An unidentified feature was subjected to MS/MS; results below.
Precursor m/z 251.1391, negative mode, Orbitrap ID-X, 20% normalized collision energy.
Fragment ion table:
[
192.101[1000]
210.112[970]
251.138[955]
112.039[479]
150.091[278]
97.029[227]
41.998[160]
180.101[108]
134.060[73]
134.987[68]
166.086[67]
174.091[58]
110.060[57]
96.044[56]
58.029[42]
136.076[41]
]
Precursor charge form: [M-H]-
State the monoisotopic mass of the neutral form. 252.1474
What's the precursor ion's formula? C13H19N2O3-
What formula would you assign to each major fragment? 210.112 C11H16NO3-; 192.101 C11H14NO2-; 112.039 C5H6NO2-
Which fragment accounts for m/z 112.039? C5H6NO2-
Neutral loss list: C2H3N (acetonitrile) to 210.112
Telltale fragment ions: 41.998 = cyanate
Give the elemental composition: C13H20N2O3
IHD? 5
Functional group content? amide; alcohol
SMILES: Cc1noc(C)c1CC(=O)NC1(CO)CCCC1
